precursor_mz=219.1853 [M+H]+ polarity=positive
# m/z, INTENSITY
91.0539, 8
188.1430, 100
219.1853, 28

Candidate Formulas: C14H22N2 (-1.3 ppm)
Formula: C14H22N2
Precursor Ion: C14H23N2+
Fragments: 188.1430 C13H18N+, 91.0539 C7H7+
Smiles: CNC1CN(Cc2ccccc2)CCC1C
Name: 1-BENZYL-N,4-DIMETHYLPIPERIDIN-3-AMINE
Instrument: Orbitrap ID-X
Collision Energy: NCE 20
